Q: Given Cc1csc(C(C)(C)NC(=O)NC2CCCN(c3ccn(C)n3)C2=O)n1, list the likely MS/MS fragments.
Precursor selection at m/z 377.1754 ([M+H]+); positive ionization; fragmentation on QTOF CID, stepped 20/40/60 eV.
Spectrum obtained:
98.072	5	C4H8N3+
108.056	3	C5H6N3+
140.053	92	C7H10NS+
150.103	61	C8H12N3+
157.080	5	C7H13N2S+
177.114	27	C9H13N4+
178.103	10
183.059	11	C8H11N2OS+
195.125	100	C9H15N4O+
221.104	13	C10H13N4O2+
238.130	4	C10H16N5O2+
377.176	4	C17H25N6O2S+
